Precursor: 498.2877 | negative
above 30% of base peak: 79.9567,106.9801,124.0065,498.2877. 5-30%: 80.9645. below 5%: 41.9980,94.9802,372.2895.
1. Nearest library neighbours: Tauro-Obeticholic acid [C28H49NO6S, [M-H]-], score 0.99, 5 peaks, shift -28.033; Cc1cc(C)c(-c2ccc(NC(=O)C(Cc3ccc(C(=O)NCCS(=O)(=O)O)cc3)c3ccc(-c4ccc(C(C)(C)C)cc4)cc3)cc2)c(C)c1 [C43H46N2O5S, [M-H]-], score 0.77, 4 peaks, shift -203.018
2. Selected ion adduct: [M-H]-
3. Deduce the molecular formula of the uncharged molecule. C26H45NO6S
4. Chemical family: Steroids and steroid derivatives / Bile acids, alcohols and derivatives
5. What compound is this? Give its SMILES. S(=O)(=O)(O)CCNC(=O)CCC(C)C1CCC2C3C(O)CC4CC(O)CCC4(C)C3CCC12C
6. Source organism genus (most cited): Homo
7. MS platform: Orbitrap ID-X
8. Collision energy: NCE 20/60/75 merged
